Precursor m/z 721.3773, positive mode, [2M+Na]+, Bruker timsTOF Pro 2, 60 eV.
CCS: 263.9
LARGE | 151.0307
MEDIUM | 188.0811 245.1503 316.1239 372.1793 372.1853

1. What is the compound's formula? C17H27N5OS
2. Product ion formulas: 188.0811 C10H10N3O+; 151.0307 C5H8N2NaS+
3. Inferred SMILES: CN(Cc1nccs1)C(=O)Nc1cc(C(C)(C)C)nn1C(C)(C)C
